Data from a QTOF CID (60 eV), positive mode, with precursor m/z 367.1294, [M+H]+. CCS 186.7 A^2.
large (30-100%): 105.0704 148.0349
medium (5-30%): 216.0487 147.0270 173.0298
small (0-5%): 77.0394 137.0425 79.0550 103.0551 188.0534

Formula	C18H20F2N2O2S
Rdbe	9
Groups	amide; alcohol; benzene ring; piperidine; thiazole
Smiles	Cc1ccc(Cc2nc(C(=O)N3CCC(O)(C(F)F)CC3)cs2)cc1
